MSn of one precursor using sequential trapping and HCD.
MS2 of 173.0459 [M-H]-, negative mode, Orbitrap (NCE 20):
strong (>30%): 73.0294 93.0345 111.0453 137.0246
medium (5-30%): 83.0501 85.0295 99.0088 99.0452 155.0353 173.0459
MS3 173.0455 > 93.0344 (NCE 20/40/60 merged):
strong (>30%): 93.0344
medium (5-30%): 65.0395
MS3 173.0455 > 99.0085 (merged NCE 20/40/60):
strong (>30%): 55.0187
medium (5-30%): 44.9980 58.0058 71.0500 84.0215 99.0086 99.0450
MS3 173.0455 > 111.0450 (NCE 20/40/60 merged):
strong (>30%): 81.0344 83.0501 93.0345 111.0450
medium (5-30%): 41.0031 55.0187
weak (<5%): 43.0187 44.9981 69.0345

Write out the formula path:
C7H9O5- -(CH4O4)-> C6H5O-
C7H9O5- -(C3H6O2)-> C4H3O3-
C7H9O5- -(CH2O3)-> C6H7O2-
FORMULA	C7H10O5
CLASS	Organic oxygen compounds > Organooxygen compounds > Alcohols and polyols
NAME	shikimic acid
SMILES	O=C(O)C1=CC(O)C(O)C(O)C1
